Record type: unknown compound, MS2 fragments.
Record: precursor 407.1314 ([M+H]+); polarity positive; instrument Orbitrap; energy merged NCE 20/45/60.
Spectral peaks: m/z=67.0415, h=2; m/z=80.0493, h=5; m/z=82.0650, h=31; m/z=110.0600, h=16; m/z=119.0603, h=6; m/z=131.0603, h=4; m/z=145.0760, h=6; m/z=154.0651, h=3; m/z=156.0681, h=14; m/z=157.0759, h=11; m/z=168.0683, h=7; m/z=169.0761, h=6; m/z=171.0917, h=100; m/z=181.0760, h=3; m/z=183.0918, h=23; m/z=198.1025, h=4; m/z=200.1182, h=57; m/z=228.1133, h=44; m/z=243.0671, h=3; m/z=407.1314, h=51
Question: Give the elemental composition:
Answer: C22H16F2N4O2
Question: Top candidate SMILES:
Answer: C#Cc1cc(F)c(NC(=O)C(=O)N2CC=C(c3c[nH]c4ncccc34)CC2)c(F)c1
